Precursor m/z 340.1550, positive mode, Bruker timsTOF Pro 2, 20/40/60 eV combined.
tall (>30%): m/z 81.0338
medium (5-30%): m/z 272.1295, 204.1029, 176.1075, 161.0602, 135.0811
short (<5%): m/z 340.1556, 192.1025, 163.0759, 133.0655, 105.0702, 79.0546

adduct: [M+H]+
formula: C20H21NO4
smiles: CCc1ccc(OCC(=O)N(Cc2ccco2)Cc2ccco2)cc1
